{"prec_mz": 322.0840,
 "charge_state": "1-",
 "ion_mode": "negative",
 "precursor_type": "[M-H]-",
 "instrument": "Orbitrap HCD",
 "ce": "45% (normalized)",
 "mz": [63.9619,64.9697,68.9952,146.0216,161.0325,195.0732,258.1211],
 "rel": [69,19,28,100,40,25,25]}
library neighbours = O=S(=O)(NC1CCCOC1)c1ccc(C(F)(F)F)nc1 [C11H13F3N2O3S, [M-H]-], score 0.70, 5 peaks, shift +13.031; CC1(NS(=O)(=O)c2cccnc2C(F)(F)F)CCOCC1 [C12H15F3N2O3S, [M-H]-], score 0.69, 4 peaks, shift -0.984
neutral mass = 323.0915
formula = C12H16F3N3O2S
smiles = C1CN(C)CCC1NS(=O)(=O)c1cccnc1C(F)(F)F
